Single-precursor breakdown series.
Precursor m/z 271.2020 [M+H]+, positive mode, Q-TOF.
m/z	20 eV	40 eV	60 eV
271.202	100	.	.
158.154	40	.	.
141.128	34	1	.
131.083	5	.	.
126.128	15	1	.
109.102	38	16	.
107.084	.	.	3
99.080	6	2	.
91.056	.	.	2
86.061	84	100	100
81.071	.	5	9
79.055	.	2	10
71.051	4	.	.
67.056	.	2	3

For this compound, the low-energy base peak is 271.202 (C14H27N2O3+) and the high-energy base peak is 86.061 (C4H8NO+).
1. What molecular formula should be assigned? C14H26N2O3
2. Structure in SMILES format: C1(OC)CC(NC(=O)C2COCCN2)C1(CC)CC
